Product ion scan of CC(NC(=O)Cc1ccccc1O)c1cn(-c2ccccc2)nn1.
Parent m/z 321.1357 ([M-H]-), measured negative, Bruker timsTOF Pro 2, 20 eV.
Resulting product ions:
x=92.0513 | relInt=3
x=107.0507 | relInt=3 | annotation=C7H7O-
x=116.0502 | relInt=10 | annotation=C8H6N-
x=132.0450 | relInt=4 | annotation=C8H6NO-
x=133.0292 | relInt=16 | annotation=C8H5O2-
x=134.0611 | relInt=2 | annotation=C8H8NO-
x=150.0559 | relInt=59 | annotation=C8H8NO2-
x=159.0926 | relInt=39
x=176.0719 | relInt=10 | annotation=C10H10NO2-
x=200.0720 | relInt=3
x=250.1240 | relInt=8
x=321.1361 | relInt=100 | annotation=C18H17N4O2-
CCS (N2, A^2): 175.6
